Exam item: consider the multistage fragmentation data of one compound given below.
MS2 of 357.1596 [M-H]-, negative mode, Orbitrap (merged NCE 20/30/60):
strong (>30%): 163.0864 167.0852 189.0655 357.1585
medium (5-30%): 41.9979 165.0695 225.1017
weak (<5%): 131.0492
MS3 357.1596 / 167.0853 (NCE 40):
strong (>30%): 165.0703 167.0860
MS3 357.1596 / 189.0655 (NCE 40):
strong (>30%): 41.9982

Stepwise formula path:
C23H21N2O2-, minus C13H12 gives C10H9N2O2-
FORMULA	C23H22N2O2
CLASS	Benzene and substituted derivatives / Diphenylmethanes
SMILES	O=C(CCc1ccccc1)NNC(=O)C(c1ccccc1)c1ccccc1
